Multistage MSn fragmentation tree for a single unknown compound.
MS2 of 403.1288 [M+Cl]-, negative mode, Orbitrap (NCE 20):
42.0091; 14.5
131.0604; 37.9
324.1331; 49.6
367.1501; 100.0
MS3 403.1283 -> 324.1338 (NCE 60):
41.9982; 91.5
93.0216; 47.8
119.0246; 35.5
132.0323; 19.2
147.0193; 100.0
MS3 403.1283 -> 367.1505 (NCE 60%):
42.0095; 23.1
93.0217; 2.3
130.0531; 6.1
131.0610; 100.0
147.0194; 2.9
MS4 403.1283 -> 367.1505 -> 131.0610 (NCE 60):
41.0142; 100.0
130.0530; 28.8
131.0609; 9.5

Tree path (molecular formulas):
C18H20ClN6O3- -(ClH)-> C18H19N6O3- -(C10H12N4O3)-> C8H7N2-
1. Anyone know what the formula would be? C18H20N6O3
2. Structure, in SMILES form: n1nnn(-c2ccc(C)cc2)c1CNC(=O)c1ccnc(OCCOC)c1
